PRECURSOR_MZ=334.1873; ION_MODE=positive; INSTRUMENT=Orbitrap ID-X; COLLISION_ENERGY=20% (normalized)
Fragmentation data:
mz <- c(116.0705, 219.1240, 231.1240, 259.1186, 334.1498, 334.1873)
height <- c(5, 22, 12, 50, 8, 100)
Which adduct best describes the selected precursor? [M+H]+. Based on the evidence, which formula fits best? C16H23N5O3. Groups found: amide, methoxy, pyrazole, pyrimidine. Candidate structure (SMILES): CCc1cc(=O)n(CC(=O)NCCOC)c(-n2nc(C)cc2C)n1. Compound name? 2-(2-(3,5-dimethyl-1H-pyrazol-1-yl)-4-ethyl-6-oxopyrimidin-1(6H)-yl)-N-(2-methoxyethyl)acetamide.
